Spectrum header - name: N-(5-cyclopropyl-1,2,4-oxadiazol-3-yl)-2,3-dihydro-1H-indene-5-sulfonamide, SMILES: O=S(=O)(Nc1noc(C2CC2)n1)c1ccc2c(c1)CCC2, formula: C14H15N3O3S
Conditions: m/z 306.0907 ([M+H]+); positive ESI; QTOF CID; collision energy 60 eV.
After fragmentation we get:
strong (>30%): 115.055 [C9H7+] 91.055 [C7H7+]
medium (5-30%): 117.071 [C9H9+] 146.072
Ion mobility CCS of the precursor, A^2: 172.4
